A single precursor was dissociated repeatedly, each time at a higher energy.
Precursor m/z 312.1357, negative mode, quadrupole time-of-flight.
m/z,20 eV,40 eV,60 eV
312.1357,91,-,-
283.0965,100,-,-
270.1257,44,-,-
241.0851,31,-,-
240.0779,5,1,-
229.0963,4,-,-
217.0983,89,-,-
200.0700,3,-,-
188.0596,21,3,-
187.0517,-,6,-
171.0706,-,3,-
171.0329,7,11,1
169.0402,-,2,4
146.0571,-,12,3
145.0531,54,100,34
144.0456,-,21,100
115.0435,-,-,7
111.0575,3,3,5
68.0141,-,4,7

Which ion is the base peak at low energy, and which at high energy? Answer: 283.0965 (C15H13N3O3-) and 144.0456 (C9H6NO-), respectively.
Adduct	[M-H]-
Fragments	283.0965 C15H13N3O3-; 270.1257 C15H16N3O2-; 217.0983 C12H13N2O2-; 188.0596 C10H8N2O2-; 171.0329 C10H5NO2-; 145.0531 C9H7NO-; 144.0456 C9H6NO-
Formula	C17H19N3O3
Smiles	CCOc1cccc2[nH]cc(CC(=O)NCCc3ccon3)c12
